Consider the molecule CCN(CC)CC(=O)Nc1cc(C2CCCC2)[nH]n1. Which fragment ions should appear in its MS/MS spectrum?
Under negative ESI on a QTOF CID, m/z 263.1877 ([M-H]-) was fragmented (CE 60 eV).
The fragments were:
mz,intensity,formula
108.057,16,C5H6N3-
121.028,4,C5H3N3O-
121.065,24,
122.038,6,
131.047,3,
134.035,10,C6H4N3O-
147.044,15,C7H5N3O-
148.086,3,C8H10N3-
149.095,9,
150.104,100,C8H12N3-
176.085,84,C9H10N3O-
CCS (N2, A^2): 173.1
